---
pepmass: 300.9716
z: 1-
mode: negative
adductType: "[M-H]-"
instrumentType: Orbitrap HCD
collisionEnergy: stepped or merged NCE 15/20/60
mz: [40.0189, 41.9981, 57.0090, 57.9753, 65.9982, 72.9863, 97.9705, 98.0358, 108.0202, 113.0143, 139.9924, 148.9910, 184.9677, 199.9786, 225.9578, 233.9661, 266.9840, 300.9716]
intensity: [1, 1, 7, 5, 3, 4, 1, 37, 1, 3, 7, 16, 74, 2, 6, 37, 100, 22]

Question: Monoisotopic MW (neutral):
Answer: 301.9796
Question: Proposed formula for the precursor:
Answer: C10H7Cl2N4OS-
Question: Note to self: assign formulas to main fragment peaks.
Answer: 233.9661 C7H6Cl2N3S-, 139.9924 C4H2N3OS-, 98.0358 C3H4N3O-, 57.9753 CNS-, 57.0090 CHN2O-
Question: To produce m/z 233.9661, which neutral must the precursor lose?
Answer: C3HNO
Question: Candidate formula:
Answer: C10H8Cl2N4OS
Question: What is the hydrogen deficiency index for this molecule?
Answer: 8
Question: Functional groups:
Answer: amide, aniline nitrogen, nitrile, benzene ring, aryl chloride
Question: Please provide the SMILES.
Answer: N#CCC(=O)NNC(=S)Nc1ccc(Cl)c(Cl)c1
Question: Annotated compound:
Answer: iKIX1
